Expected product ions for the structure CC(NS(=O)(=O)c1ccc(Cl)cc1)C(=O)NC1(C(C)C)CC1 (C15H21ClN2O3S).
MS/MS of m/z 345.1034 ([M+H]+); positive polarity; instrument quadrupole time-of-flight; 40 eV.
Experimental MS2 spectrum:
# above 30% of base peak
111.0006,174.9621,100.1129
# 5-30%
139.0064,218.0044,83.0867
# below 5%
75.0238,129.0107
CCS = 179.9
